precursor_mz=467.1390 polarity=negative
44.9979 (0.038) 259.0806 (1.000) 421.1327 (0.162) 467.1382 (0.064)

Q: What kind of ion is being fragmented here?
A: [M+HCOO]-
Q: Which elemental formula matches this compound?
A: C17H26O12
Q: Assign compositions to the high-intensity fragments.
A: 421.1327 C17H25O12-; 259.0806 C11H15O7-; 44.9979 CHO2-
Q: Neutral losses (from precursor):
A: CH2O2 (formic acid from the adduct) to 421.1327
Q: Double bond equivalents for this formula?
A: 5
Q: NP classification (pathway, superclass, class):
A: Terpenoids / Monoterpenoids
Q: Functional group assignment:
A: ester; alcohol; methoxy; glycoside
Q: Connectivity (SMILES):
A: COC(=O)C1=COC(OC2OC(CO)C(O)C(O)C2O)C2C(CO)C(O)C(O)C12
Q: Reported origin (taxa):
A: Nyctanthes arbor-tristis, Morinda coreia
Q: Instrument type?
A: Orbitrap ID-X
Q: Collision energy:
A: 15% (normalized)
